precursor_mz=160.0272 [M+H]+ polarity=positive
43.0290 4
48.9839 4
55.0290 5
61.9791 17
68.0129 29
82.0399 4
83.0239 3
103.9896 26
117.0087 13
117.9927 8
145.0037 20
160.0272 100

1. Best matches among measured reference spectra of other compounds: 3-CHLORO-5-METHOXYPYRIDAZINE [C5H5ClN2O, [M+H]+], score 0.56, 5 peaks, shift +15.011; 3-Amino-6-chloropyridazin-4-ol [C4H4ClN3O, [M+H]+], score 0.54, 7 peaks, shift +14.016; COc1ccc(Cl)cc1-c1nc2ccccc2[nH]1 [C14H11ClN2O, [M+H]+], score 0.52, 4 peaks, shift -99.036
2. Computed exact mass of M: 159.0199
3. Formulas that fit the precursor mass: C5H6ClN3O (-0.1 ppm), C4H6N3O2P (+1.0 ppm)
4. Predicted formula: C5H6ClN3O
5. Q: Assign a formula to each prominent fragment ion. 145.0037 C4H4ClN3O+; 117.0087 C3H4ClN3+; 82.0399 C3H4N3+
6. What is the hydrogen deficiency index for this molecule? 4
7. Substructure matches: methoxy, aryl chloride
8. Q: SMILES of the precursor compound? COc1cc(Cl)nnc1N
9. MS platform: Orbitrap ID-X, MSn scans merged into one pseudo-MS2
10. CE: stepped or merged NCE 20/40/45/60
